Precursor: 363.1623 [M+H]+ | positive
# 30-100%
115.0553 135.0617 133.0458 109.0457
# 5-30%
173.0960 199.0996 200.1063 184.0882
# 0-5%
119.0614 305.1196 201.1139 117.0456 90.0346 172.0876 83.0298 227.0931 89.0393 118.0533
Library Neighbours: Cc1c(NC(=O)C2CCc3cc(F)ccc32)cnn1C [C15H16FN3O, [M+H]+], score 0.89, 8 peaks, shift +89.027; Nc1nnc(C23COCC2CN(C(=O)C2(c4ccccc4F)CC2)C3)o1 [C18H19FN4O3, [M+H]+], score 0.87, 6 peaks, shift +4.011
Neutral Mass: 362.1543
Formula: C21H19FN4O
Fragments: 135.0617 C9H8F+; 133.0458 C9H6F+; 109.0457 C7H6F+
Smiles: O=C(Nc1cccc(-c2nc(C3CC3)n[nH]2)c1)C1(c2cccc(F)c2)CC1
Instrument: Bruker timsTOF Pro 2
Collision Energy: 60 eV
Ccs: 198.9
